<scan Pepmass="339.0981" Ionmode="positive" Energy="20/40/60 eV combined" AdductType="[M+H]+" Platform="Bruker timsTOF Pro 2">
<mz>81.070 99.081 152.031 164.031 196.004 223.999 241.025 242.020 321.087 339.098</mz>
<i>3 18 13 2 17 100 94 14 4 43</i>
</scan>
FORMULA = C16H16F2N2O2S
NAME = 2-(2,6-difluorophenyl)-N-[(2-methyloxolan-2-yl)methyl]-1,3-thiazole-4-carboxamide
SMILES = CC1(CNC(=O)c2csc(-c3c(F)cccc3F)n2)CCCO1
